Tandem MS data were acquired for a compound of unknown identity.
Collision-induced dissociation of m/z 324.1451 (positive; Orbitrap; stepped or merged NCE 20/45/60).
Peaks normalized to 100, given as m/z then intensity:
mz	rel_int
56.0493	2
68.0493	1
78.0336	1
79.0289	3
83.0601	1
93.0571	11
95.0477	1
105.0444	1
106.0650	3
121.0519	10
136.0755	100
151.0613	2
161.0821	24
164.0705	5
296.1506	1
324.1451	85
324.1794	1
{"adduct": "[M+H]+", "formula": "C17H17N5O2", "smiles": "COc1ccc(NC(=O)c2ccc3nnc(C4CC4)n3n2)c(C)c1"}
